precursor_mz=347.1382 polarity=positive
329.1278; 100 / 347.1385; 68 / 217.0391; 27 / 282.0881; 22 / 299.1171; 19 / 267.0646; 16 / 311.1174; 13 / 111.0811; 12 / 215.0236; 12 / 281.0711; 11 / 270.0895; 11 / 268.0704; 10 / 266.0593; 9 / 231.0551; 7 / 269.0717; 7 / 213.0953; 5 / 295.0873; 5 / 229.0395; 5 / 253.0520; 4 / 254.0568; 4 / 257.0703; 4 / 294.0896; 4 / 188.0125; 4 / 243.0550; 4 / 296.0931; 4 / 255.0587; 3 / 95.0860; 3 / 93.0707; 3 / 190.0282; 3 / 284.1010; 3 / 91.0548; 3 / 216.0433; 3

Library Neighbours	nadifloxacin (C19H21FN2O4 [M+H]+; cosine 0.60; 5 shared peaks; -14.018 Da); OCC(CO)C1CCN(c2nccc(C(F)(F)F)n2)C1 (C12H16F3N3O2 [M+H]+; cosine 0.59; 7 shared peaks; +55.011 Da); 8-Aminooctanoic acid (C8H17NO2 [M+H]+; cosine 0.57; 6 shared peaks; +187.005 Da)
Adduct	[M+H]+
Neutral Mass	346.1304
Candidate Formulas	C15H19N6O2P (+0.6 ppm), C16H18F4N2O2 (+1.4 ppm), C13H25ClF2N2O2S (+4.6 ppm), C11H21F3N4O3S (+6.6 ppm); 79 CHNOPSFCl formulas within 10 ppm
Formula	C16H18F4N2O2
Precursor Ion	C16H19F4N2O2+
Fragments	329.1278 C16H17F4N2O+; 311.1174 C16H15F4N2+; 299.1171 C15H15F4N2+; 282.0881 C15H12F4N+; 111.0811 C7H11O+
Neutral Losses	H2O (water) to 329.1278; H4O2 (two waters) to 311.1174
Smiles	CC1(CO)CN(c2cc(C(F)(F)F)c(F)cc2C#N)CC1(C)CO
Instrument	Bruker timsTOF Pro 2
Collision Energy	stepped 20/40/60 eV
Ccs	173.6
